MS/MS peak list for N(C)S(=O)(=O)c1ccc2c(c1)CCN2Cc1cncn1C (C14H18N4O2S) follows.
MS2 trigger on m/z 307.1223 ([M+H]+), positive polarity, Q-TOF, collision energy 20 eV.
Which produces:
pic 95.061 / 40
pic 212.119 / 100
pic 225.069 / 3
pic 228.114 / 17
pic 276.081 / 69
pic 278.078 / 5
pic 307.122 / 23
